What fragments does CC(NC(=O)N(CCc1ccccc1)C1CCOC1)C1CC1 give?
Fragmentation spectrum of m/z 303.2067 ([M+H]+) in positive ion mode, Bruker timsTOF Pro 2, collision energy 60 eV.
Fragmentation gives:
mass <- c(77.0389, 79.0546, 103.0550, 105.0707)
RelativeIntensity <- c(38, 36, 29, 100)
assignment <- c("C6H5+", "C6H7+", "C8H7+", "C8H9+")
Collision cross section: 168.9
